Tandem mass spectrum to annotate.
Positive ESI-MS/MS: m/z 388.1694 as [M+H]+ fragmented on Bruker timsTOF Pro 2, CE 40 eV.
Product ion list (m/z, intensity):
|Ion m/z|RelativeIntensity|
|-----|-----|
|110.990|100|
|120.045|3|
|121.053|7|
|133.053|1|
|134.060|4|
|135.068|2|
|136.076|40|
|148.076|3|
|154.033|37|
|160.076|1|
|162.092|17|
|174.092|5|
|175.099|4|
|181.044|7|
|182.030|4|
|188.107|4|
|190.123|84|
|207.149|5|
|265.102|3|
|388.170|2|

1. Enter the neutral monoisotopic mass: 387.1617
2. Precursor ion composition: C20H26N3O3S+
3. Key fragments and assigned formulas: 190.123 C12H16NO+; 162.092 C10H12NO+; 154.033 C7H8NOS+; 136.076 C8H10NO+; 110.990 C5H3OS+
4. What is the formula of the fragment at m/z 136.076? C8H10NO+
5. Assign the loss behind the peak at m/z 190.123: C8H10N2O2S
6. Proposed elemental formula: C20H25N3O3S
7. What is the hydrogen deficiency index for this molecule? 10
8. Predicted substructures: amide; methoxy; aniline nitrogen; benzene ring; piperidine; thiophene
9. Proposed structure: COc1ccccc1N1CCC(NC(=O)C(C)NC(=O)c2cccs2)CC1
